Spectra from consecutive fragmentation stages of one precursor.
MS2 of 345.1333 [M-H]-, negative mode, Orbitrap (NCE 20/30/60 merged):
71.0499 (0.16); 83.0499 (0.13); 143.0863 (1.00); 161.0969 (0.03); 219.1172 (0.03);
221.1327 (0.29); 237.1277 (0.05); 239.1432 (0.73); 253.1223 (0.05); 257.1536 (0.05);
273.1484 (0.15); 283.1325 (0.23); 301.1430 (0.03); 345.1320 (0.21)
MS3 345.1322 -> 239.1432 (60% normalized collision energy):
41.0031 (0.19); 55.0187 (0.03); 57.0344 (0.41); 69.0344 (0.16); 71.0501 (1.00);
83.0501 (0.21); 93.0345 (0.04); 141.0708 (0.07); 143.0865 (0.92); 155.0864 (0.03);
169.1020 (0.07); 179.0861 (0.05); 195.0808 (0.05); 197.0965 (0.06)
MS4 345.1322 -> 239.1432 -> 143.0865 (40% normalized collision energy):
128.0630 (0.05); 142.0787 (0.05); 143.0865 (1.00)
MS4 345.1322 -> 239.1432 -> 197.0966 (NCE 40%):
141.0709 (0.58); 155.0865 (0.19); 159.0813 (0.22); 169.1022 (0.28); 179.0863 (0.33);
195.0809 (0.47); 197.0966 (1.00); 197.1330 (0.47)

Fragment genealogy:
C19H21O6- -(C2H2O5)-> C17H19O- -(C6H8O)-> C11H11-
C19H21O6- -(C2H2O5)-> C17H19O- -(C3H6)-> C14H13O-
- Elemental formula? C19H22O6
- Assigned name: Gibberellic Acid 3-Isolactone
- Can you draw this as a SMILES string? C=C1CC23CC1(O)CCC2C1=CC2OC(=O)C(C)(C2O)C1C3C(=O)O
